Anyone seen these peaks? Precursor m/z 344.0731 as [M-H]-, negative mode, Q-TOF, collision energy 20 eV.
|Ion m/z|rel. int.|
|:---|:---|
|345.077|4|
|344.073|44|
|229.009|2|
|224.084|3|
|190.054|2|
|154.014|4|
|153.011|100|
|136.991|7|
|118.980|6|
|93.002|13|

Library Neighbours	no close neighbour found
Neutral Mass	345.0802
Candidate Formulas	C15H20ClNO4S (+0.6 ppm), C15H18Cl2FN3O (-2.1 ppm), C9H15F3N5O4P (-2.9 ppm), C15H17ClFNO5 (+7.1 ppm), C11H22Cl2N3O3P (+8.1 ppm); 92 CHNOPSFCl formulas within 10 ppm
Formula	C15H20ClNO4S
Precursor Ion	C15H19ClNO4S-
Fragments	153.011 C8H6ClO-, 118.980 C3H3O3S-, 93.002 C2H5O2S-
Smiles	CC1(C)COC(c2cccc(Cl)c2)CN1C(=O)CS(C)(=O)=O
